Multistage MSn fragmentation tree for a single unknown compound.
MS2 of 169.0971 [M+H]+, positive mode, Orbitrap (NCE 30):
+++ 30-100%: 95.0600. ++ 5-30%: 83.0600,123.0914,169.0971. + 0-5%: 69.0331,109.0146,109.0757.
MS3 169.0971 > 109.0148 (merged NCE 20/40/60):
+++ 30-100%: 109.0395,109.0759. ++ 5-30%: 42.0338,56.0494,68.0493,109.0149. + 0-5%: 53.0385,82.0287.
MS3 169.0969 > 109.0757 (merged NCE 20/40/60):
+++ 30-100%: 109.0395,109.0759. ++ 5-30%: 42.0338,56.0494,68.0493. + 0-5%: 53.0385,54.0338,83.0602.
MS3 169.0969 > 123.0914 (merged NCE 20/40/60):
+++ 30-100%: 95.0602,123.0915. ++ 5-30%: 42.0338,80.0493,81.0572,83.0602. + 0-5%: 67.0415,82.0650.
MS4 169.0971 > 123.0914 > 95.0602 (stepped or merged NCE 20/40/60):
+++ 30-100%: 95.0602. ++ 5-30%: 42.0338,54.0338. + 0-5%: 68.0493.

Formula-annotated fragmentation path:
C8H13N2O2+ -(C2H4O2)-> C6H9N2+
C8H13N2O2+ -(CH2O2)-> C7H11N2+ -(C2H4)-> C5H7N2+
Q: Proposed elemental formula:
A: C8H12N2O2
Q: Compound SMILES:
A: CC(Cc1cnn(C)c1)C(=O)O
